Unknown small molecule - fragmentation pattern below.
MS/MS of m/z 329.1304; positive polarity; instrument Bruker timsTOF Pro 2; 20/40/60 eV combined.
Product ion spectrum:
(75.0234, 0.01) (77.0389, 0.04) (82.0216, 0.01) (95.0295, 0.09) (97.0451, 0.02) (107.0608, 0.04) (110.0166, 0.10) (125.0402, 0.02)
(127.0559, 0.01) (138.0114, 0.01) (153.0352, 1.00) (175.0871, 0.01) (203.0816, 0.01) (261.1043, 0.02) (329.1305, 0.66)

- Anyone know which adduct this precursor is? [M+H]+
- Formula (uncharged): C18H17FN2O3
- Proposed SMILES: COc1ccc(C(=O)Nc2ccc(NC(=O)C3CC3)cc2)c(F)c1
- Proper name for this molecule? N-(4-cyclopropaneamidophenyl)-2-fluoro-4-methoxybenzamide
